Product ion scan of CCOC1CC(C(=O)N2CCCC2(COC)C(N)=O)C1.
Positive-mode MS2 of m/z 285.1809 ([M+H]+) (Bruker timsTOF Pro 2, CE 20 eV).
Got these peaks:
major (over 30%):
114.092 [C6H12NO+]
moderate (5 to 30%):
240.160 [C13H22NO3+] 253.155 [C13H21N2O3+] 268.155 [C14H22NO4+]
minor (up to 5%):
99.045 [C5H7O2+] 127.076 [C7H11O2+] 159.113 [C7H15N2O2+]
